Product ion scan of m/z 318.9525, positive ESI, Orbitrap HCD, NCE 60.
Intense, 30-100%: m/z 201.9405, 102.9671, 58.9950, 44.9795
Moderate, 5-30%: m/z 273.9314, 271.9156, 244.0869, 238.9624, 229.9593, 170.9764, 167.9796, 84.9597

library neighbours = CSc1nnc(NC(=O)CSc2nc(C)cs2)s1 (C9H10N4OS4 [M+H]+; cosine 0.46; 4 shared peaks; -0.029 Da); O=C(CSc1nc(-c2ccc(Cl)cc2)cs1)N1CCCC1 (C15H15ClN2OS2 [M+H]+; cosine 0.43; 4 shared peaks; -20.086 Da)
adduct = [M+H]+
formula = C11H8Cl2N2OS2
smiles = NC(=O)CSc1nc(-c2ccc(Cl)cc2Cl)cs1
